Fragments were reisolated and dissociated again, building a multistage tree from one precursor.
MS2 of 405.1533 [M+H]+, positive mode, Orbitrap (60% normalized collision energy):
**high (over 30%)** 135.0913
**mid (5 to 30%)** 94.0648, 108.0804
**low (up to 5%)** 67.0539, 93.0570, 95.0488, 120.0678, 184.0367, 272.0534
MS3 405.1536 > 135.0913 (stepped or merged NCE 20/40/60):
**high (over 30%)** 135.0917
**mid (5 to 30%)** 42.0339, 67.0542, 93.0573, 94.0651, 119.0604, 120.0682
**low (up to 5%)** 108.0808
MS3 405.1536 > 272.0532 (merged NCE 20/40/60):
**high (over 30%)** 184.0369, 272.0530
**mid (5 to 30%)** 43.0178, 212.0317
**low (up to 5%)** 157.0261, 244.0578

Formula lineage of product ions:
C20H20F3N4O2+ -(C12H9F3N2O2)-> C8H11N2+
C20H20F3N4O2+ -(C5H12FN3)-> C15H8F2NO2+
Provide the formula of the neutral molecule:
C20H19F3N4O2
Enter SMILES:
C1Cc2nn(C)cc2C(NC(=O)c2nc(-c3cccc(C(F)(F)F)c3)oc2C)C1
